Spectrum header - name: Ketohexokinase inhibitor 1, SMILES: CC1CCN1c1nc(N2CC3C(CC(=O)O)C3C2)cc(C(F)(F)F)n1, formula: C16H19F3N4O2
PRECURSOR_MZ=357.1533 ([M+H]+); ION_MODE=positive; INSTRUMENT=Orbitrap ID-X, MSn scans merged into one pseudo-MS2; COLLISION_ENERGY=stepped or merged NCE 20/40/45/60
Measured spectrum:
over 30%: [65.0385,90.0149,191.0538,203.0539,217.0696,255.0852,315.1063]
5 to 30%: [94.0650,174.0274,190.0586,228.0744,357.1530]
